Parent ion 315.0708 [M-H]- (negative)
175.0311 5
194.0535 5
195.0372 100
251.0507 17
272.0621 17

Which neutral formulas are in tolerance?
C11H22Cl2N2O2S (+0.5 ppm), C8H10F2N10S (+0.7 ppm), C15H10F2N4O2 (+2.8 ppm); 65 CHNOPSFCl formulas within 10 ppm
Provide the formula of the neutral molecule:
C15H10F2N4O2
Major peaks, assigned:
272.0621 C14H8F2N3O-, 195.0372 C9H5F2N2O-, 175.0311 C9H4FN2O-
Which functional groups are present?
amide, benzene ring, pyridine, pyrimidine
SMILES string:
NC(=O)c1cncc(Oc2nc(C(F)F)nc3ccccc23)c1
Instrument:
Bruker timsTOF Pro 2
Which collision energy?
40 eV
CCS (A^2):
167.1
